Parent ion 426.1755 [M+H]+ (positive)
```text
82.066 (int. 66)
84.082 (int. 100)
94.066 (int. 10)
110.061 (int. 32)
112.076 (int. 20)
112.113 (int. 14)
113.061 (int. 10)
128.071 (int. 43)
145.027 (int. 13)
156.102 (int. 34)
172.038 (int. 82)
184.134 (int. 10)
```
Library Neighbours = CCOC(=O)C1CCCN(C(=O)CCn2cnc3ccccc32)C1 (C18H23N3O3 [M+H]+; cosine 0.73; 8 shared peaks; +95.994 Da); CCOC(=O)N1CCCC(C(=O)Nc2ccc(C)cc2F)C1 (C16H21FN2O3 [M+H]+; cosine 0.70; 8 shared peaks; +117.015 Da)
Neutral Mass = 425.1675
Candidate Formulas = C19H22F3N5O3 (+1.8 ppm), C19H31ClF2NO3P (-3.7 ppm), C14H29F2NO11 (-6.2 ppm), C17H21F6N5O (+7.5 ppm), C15H27N3O11 (+8.6 ppm); 148 CHNOPSFCl formulas within 10 ppm
Formula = C19H22F3N5O3
Diagnostic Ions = 84.082 = tetrahydropyridinium (piperidine type)
Smiles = CCOC(=O)C1CCN(C(=O)C(C)n2nnc(-c3cccc(C(F)(F)F)c3)n2)CC1
Name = ethyl 1-(2-{5-[3-(trifluoromethyl)phenyl]-2H-1,2,3,4-tetrazol-2-yl}propanoyl)piperidine-4-carboxylate
Instrument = Bruker timsTOF Pro 2
Collision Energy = 60 eV
Ccs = 203.9
